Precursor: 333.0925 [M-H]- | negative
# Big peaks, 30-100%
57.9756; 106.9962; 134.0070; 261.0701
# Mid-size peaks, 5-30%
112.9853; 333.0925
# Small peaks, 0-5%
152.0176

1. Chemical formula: C16H18N2O4S
2. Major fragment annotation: 261.0701 C13H13N2O2S-, 134.0070 C7H4NS-
3. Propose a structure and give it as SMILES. O=C(O)CCN(C(=O)c1cccc2scnc12)C1CCOCC1
4. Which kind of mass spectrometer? Orbitrap ID-X, MSn scans merged into one pseudo-MS2
5. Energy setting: merged NCE 20/30/40/60
